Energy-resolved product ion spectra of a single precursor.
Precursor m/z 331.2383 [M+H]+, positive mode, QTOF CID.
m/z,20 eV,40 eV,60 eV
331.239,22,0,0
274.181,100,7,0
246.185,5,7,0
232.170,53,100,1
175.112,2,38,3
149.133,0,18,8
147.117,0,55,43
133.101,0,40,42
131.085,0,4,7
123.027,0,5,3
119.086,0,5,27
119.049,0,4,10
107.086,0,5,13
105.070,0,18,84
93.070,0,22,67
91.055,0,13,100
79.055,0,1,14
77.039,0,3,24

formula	C20H30N2O2
smiles	O=C(CC12CC3CC(C1)CC(CC(=O)NC1CC1)(C3)C2)NC1CC1
name	N-cyclopropyl-2-{3-[(cyclopropylcarbamoyl)methyl]adamantan-1-yl}acetamide
